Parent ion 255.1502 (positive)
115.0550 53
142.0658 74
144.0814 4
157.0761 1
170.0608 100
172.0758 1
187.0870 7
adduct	[M+H]+
candidate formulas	C14H23O2P (-2.5 ppm), C16H18N2O (+4.0 ppm), C10H20F2N2O3 (-5.0 ppm), C8H22N4O3S (+6.5 ppm); 13 CHNOPSFCl formulas within 10 ppm
formula	C16H18N2O
smiles	Cc1c(C(=O)NC(C)C2CC2)cnc2ccccc12
instrument	Bruker timsTOF Pro 2
collision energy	40 eV
